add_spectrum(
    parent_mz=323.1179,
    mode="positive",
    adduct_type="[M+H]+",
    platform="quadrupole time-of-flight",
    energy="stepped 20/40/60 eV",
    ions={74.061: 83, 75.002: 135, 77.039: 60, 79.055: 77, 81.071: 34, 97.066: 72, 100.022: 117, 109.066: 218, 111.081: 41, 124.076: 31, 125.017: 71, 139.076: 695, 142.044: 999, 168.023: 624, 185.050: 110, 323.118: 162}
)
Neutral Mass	322.1100
Precursor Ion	C14H19N4O3S+
Formula	C14H18N4O3S
Rdbe	8
Groups	methoxy; urea; furan
Name	3-(5-cyclopropyl-1,3,4-thiadiazol-2-yl)-1-[2-methoxy-1-(5-methylfuran-2-yl)ethyl]urea
Smiles	COCC(NC(=O)Nc1nnc(C2CC2)s1)c1ccc(C)o1
